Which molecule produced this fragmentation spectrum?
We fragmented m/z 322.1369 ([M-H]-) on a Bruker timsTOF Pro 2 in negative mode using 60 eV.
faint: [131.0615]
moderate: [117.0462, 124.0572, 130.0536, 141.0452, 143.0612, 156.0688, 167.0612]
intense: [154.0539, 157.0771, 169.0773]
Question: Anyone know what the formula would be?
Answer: C19H18FN3O
Question: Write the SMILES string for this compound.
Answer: Cc1c(F)cccc1NC(=O)Cn1c(C2CC2)nc2ccccc21
Question: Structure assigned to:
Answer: 2-(2-cyclopropyl-1H-1,3-benzodiazol-1-yl)-N-(3-fluoro-2-methylphenyl)acetamide
